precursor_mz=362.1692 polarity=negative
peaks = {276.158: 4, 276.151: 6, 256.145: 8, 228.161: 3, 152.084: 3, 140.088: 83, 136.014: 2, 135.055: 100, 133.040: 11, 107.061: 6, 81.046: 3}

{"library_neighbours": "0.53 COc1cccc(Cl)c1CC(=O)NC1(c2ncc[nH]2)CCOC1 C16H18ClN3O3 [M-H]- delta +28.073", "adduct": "[M+HCOO]-", "neutral_mass": "317.1715", "formula": "C15H22F3N3O", "smiles": "Cn1nccc1CCC(=O)NC1CCCCC1CC(F)(F)F", "instrument": "Bruker timsTOF Pro 2", "collision_energy": "40 eV", "ccs": "181.4"}
